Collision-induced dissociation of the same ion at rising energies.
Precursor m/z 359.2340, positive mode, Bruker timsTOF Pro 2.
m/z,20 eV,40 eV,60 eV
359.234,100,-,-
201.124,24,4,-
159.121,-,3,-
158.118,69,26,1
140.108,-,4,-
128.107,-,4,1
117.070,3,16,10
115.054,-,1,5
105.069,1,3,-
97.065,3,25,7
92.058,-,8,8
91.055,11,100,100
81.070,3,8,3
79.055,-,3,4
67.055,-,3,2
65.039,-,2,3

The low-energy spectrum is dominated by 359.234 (C21H31N2O3+), the high-energy spectrum by 91.055 (C7H7+).
1. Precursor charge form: [M+H]+
2. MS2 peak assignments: 201.124 C9H17N2O3+, 158.118 C8H16NO2+, 117.070 C9H9+, 97.065 C6H9O+, 91.055 C7H7+
3. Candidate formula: C21H30N2O3
4. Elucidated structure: C1COCCC12CN(C(=O)NC(CC1CCC1)c1ccccc1)CCO2
